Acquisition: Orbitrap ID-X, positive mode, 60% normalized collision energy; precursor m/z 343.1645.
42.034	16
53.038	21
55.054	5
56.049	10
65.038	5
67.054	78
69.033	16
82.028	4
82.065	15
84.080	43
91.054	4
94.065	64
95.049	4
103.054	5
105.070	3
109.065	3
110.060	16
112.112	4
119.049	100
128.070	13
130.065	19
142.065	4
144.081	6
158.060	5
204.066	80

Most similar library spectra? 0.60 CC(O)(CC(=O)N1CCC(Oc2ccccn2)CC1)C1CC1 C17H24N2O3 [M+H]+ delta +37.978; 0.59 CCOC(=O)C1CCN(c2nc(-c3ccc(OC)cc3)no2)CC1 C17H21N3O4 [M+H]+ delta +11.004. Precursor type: [M+H]+. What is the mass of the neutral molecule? 342.1580. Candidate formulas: C15H26F3O3P (+0.2 ppm), C19H22N2O4 (-2.1 ppm), C19H28ClFS (-3.5 ppm); 27 CHNOPSFCl formulas within 5 ppm. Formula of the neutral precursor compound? C19H22N2O4. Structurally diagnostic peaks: 84.080 = tetrahydropyridinium (piperidine type). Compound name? ethyl 1-[5-(4-methylphenyl)-1,2-oxazole-3-carbonyl]piperidine-3-carboxylate. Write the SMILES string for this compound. c1(C)ccc(-c2cc(C(=O)N3CCCC(C(=O)OCC)C3)no2)cc1.
